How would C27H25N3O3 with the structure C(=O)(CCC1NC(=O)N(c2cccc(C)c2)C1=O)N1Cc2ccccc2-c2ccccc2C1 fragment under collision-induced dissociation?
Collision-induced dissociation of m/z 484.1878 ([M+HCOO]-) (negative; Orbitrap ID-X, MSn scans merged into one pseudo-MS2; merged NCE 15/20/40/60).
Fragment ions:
(438.1823;1.00); (243.0767;0.10); (201.0667;0.23); (189.0668;0.90); (161.0717;0.28); (134.0608;0.04);
(132.0451;0.15); (106.0660;0.38); (44.9977;0.06); (41.9983;0.17)
